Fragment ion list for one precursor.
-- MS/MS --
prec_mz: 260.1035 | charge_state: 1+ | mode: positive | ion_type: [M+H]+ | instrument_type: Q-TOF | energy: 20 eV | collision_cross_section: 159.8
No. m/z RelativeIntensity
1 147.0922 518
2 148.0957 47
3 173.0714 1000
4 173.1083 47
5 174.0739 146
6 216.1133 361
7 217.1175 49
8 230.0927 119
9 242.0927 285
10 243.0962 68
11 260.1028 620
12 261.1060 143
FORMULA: C13H13N3O3
GROUPS: carbamate, benzene ring
SMILES: c1(C2COC(=O)N2)nc(-c2ccc(CC)cc2)no1
NAME: (4R)-4-[3-(4-ethylphenyl)-1,2,4-oxadiazol-5-yl]-1,3-oxazolidin-2-one
